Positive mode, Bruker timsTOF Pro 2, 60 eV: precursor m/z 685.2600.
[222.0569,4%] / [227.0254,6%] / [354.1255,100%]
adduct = [2M+Na]+
formula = C17H21N3O2S
precursor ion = C34H42N6NaO4S2+
rdbe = 9
smiles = Cc1ccccc1-c1noc(CSCC(=O)N2CCCCC2)n1
name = 2-({[3-(2-methylphenyl)-1,2,4-oxadiazol-5-yl]methyl}sulfanyl)-1-(piperidin-1-yl)ethan-1-one
